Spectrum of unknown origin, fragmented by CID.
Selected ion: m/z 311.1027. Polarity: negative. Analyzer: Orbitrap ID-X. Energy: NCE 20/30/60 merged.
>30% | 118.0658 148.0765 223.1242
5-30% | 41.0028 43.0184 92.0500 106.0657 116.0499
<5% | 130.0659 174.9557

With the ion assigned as [M-H]-, the free molecule has mass 311.1027 + 1.0073 = 312.1100.
The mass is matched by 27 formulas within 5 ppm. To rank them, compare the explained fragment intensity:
C15H18F2N2OS -2.6 ppm, 99%
C17H16N2O4 -3.3 ppm, 99%
C8H18FN6O4P -3.7 ppm, 96%
C7H17ClF4N6O +3.6 ppm, 83%
Parsimony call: C17H16N2O4 (-3.3 ppm, RDBE 11) beats C15H18F2N2OS, which covers the fragments equally but needs more heteroatom kinds.
Assigned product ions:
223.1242 C15H15N2-, loss of C2O4
148.0765 C9H10NO-, loss of C8H5NO3
118.0658 C8H8N-, loss of C9H7NO4
116.0499 C8H6N-, loss of C9H9NO4
106.0657 C7H8N-, loss of C10H7NO4
92.0500 C6H6N-, loss of C11H9NO4
43.0184 C2H3O-, loss of C15H12N2O3
Structural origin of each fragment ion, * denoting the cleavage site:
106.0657 *CN(*)c1ccccc1
92.0500 *Nc1ccccc1
Hence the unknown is c1ccccc1NC(=O)OCC1CN(c2ccccc2)C(=O)O1, corresponding to C17H16N2O4.
Stereochemistry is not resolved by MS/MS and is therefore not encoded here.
